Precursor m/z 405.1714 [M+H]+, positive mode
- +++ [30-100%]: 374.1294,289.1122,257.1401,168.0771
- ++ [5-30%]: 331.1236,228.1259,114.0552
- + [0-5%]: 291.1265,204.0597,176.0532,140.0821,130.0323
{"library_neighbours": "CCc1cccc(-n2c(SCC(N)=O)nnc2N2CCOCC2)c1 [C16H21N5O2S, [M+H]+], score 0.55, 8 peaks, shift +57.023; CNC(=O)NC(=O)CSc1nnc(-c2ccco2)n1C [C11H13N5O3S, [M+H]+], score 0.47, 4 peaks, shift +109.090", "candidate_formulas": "C18H24N6O3S (+2.6 ppm), C20H22F2N4O3 (-4.6 ppm), C16H23F3N6OS (+8.7 ppm); 136 CHNOPSFCl formulas within 10 ppm", "formula": "C18H24N6O3S", "groups": "amide; imide; urea; thioether; benzene ring; morpholine", "smiles": "CCc1ccccc1-n1c(SCC(=O)NC(=O)NC)nnc1N1CCOCC1", "name": "1-(2-{[4-(2-ethylphenyl)-5-(morpholin-4-yl)-4H-1,2,4-triazol-3-yl]sulfanyl}acetyl)-3-methylurea", "instrument": "Bruker timsTOF Pro 2", "collision_energy": "40 eV", "ccs": "194.4"}
